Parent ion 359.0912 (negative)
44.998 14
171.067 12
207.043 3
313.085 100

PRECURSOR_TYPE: [M+HCOO]-
Formulas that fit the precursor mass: C12H20ClFO6 (-0.8 ppm), C11H20F2N2O2S2 (-1.4 ppm), C16H15ClN4O (-1.4 ppm), C9H14F4N6S (-2.2 ppm), C19H13F3O (+3.7 ppm); 31 CHNOPSFCl formulas within 5 ppm
Identify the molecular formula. C16H15ClN4O
Which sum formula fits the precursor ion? C17H16ClN4O3-
Observed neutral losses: CH2O2 (formic acid from the adduct) to 313.085
What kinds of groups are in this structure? benzene ring, aryl chloride
In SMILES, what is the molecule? Clc1cccc(COc2ccccc2CNc2ncn[nH]2)c1
Which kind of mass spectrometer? Orbitrap ID-X
Energy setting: 15% (normalized)
